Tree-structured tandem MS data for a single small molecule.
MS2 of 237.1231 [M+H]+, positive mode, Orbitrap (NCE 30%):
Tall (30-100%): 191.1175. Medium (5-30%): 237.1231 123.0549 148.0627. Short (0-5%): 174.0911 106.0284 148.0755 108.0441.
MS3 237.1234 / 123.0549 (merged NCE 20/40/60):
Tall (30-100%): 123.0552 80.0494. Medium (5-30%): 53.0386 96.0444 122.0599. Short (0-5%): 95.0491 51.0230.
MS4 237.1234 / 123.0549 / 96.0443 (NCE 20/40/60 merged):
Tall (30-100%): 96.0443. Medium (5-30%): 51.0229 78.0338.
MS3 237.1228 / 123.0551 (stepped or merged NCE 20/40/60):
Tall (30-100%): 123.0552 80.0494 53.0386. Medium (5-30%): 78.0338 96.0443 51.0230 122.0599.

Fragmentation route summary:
C12H17N2O3+, minus C6H10O2 gives C6H7N2O+, minus CHN gives C5H6NO+
Which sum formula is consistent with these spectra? C12H16N2O3
Molecular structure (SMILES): CC(C)C(C)(NC(=O)c1cccnc1)C(=O)O
